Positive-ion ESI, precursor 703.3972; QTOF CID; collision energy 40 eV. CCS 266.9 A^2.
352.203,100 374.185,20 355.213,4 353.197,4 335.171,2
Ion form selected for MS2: [2M+H]+. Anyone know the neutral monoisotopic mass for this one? 351.1947. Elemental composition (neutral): C21H25N3O2. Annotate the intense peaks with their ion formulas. 352.203 C21H26N3O2+.
